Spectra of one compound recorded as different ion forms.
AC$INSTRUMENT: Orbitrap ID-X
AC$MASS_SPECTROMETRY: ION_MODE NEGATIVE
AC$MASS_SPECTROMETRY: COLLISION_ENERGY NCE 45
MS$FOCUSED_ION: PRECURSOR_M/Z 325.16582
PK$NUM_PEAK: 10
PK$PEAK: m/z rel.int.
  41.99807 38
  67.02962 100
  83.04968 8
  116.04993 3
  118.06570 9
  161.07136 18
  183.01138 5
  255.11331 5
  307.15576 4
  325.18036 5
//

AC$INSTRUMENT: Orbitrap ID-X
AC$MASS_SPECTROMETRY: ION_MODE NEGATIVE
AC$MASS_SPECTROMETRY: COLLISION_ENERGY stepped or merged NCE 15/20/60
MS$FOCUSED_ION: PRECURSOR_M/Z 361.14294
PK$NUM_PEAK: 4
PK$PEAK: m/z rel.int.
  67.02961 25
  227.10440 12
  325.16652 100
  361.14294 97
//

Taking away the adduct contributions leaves 326.1731 from 325.16582 as [M-H]-, 326.1735 from 361.14294 as [M+Cl]-.
{"formula": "C18H22N4O2", "fragments": "from the [M-H]- precursor, 161.07136 C9H9N2O-, 118.06570 C8H8N-, 83.04968 C5H7O-, 67.02962 C3H3N2-, 41.99807 CNO-", "smiles": "O=C(NC1CC(Cn2cccn2)CC1O)c1ccnc2c1CCC2"}
